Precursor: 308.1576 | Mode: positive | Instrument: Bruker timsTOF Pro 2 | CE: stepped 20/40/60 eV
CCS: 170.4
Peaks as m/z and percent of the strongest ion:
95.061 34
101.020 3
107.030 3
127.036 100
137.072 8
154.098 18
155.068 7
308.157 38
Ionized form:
[M+H]+
exact_mass_neutral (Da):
307.1496
The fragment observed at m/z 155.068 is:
C9H9F2+
Elemental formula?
C16H19F2N3O
Functional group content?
amide, benzene ring, pyrazole, aryl fluoride
Q: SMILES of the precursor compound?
CCC(NC(=O)CCc1cnn(C)c1)c1cc(F)ccc1F
